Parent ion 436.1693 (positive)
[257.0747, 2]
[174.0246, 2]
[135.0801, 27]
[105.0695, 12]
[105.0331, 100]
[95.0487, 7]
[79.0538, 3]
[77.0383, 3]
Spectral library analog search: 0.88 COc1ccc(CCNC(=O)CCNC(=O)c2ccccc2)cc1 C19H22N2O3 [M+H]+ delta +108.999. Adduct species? [M+H]+. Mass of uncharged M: 435.1617. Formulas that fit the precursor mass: C15H27FN7O3PS (+0.6 ppm), C24H25N3O3S (+0.8 ppm), C20H29F3NO2PS (+2.6 ppm), C9H23F6N9O2S (+4.7 ppm), C13H27F2N5O7S (+4.8 ppm); 93 CHNOPSFCl formulas within 5 ppm. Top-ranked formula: C24H25N3O3S. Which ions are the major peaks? 135.0801 C9H11O+, 105.0695 C8H9+, 105.0331 C7H5O+, 95.0487 C6H7O+, 77.0383 C6H5+. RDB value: 14. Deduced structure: COc1ccccc1CCNC(=O)C1CCCc2sc(NC(=O)c3ccccc3)nc21. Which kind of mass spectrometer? Orbitrap ID-X. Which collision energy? 60% (normalized).
